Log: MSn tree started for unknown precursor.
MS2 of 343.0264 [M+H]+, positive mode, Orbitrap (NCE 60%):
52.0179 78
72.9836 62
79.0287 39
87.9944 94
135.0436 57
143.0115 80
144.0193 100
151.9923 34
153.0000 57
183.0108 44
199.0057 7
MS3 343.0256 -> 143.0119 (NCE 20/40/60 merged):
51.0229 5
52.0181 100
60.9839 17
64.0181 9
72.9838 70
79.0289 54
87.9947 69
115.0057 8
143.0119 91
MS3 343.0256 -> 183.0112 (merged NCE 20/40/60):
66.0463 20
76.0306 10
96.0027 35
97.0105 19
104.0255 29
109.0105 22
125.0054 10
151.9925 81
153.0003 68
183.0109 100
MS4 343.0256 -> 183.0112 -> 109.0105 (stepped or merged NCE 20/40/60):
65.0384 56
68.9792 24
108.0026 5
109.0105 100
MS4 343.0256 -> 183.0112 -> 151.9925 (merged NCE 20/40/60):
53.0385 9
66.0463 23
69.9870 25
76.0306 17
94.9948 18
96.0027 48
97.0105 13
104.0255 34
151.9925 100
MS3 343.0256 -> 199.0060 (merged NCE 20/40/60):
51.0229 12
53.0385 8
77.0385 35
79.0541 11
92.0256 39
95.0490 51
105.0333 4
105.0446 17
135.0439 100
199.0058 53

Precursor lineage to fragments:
C12H12ClN4O4S+ -(C8H8O4S)-> C4H4ClN4+
C12H12ClN4O4S+ -(C4H5ClN4O)-> C8H7O3S+ -(CH3O)-> C7H4O2S+
C12H12ClN4O4S+ -(C4H5ClN4)-> C8H7O4S+
- Determine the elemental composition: C12H11ClN4O4S
- What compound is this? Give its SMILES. COC(=O)c1ccccc1S(=O)(=O)NNc1ccc(Cl)nn1
